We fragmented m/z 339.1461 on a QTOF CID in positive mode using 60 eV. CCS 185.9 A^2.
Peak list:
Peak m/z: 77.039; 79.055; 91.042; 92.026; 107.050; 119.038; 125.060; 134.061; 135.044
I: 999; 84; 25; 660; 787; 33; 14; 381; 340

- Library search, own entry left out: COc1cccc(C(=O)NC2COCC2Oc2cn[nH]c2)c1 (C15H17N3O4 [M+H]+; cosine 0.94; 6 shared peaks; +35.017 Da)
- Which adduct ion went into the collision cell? [M+H]+
- Formulas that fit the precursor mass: C11H23F4N2O3P (+1.7 ppm), C18H18N4O3 (+2.8 ppm), C11H23FN6OS2 (+8.7 ppm); 53 CHNOPSFCl formulas within 10 ppm
- What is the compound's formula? C18H18N4O3
- Which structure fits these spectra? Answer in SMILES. COc1ccc(-c2nc(CNC(=O)c3cccc(OC)c3)n[nH]2)cc1
